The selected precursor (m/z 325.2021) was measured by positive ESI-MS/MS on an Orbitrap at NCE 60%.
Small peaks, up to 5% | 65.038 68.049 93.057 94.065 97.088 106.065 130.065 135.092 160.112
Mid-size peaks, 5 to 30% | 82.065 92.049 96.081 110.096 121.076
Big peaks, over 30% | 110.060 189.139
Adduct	[M+H]+
Neutral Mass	324.1950
Precursor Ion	C19H25N4O+
Fragments	189.139 C12H17N2+; 121.076 C7H9N2+; 110.096 C7H12N+; 110.060 C6H8NO+; 97.088 C6H11N+; 96.081 C6H10N+; 92.049 C6H6N+; 82.065 C5H8N+
Formula	C19H24N4O
Rdbe	10
Groups	tertiary amine, pyridine, piperidine
Smiles	c1ccc(CN2CCC(COc3ccc(C4CC4)nn3)CC2)nc1
